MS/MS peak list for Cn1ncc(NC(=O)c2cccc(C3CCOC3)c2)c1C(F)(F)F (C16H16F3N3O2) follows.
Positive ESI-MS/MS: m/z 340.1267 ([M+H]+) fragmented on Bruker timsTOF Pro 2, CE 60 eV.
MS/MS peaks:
s, over 30%: 91.0557 / 115.0546 [C9H7+] / 121.0755 / 128.0617 [C5H7FN3+] / 132.0577 / 175.0739 / 268.1036 [C13H13F3N3+] | m, 5 to 30%: 103.0635
